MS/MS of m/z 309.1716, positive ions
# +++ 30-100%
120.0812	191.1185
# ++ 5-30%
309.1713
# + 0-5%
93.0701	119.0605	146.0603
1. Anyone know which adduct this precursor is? [M+H]+
2. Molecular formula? C18H20N4O
3. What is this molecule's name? 1-({4-[(1H-1,3-benzodiazol-1-yl)methyl]phenyl}methyl)-3-ethylurea
4. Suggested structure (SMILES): CCNC(=O)NCc1ccc(Cn2cnc3ccccc32)cc1
5. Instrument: Bruker timsTOF Pro 2
6. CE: 20 eV
7. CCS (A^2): 177.2
